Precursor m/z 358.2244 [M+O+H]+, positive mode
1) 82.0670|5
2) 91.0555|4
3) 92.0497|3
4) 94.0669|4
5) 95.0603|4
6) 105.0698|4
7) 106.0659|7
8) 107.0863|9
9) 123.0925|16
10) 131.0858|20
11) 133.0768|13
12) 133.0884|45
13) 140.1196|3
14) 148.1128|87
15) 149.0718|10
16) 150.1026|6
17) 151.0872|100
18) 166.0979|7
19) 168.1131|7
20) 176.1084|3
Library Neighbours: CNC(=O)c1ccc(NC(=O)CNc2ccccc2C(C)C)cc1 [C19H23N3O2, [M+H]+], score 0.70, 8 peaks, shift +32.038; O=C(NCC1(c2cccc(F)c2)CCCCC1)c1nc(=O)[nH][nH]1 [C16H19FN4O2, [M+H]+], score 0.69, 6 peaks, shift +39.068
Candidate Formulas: C19H27N5O (+1.9 ppm), C14H33FN3O3P (-6.3 ppm), C12H32N5O4P (+8.8 ppm); 18 CHNOPSFCl formulas within 10 ppm
Formula: C19H27N5O
Diagnostic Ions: 91.0555 = benzyl/tropylium
Smiles: CC(C)Nc1cccc(CNC(=O)N2CCCc3c(cnn3C)C2)c1
Instrument: Bruker timsTOF Pro 2
Collision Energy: 40 eV
Ccs: 185.7
